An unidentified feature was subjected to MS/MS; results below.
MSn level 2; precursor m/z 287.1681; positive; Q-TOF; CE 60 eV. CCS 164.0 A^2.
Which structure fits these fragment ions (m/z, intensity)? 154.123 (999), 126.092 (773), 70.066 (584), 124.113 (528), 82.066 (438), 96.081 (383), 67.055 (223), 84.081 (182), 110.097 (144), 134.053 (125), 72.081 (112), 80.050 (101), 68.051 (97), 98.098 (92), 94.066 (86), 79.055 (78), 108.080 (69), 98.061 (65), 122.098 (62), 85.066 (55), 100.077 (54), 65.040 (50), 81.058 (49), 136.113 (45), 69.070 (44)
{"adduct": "[M+H]+", "formula": "C13H20F2N4O", "smiles": "CC1CN(Cc2ncnn2CC(F)F)CC2(CCC2)O1"}
